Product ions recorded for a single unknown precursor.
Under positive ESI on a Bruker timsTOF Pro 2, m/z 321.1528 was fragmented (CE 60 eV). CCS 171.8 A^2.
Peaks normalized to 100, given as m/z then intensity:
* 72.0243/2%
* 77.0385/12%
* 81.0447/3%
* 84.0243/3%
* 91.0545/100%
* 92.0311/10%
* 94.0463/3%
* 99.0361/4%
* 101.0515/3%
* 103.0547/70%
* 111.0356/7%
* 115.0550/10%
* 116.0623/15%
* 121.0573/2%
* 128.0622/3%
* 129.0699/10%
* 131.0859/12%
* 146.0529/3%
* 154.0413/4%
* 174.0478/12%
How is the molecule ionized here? [M+H]+. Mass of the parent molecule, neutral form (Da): 320.1449. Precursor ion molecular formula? C16H19F2N4O+. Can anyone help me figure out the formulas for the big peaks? 103.0547 C8H7+; 91.0545 C7H7+; 77.0385 C6H5+. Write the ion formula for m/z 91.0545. C7H7+. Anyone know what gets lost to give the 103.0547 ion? C8H12F2N4O. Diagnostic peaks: 77.0385 = phenyl. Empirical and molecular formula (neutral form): C16H18F2N4O. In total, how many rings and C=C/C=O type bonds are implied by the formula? 9. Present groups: urea; benzene ring; pyrazole. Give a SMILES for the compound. O=C(Nc1cnn(CC(F)F)c1)NC1(c2ccccc2)CCC1.
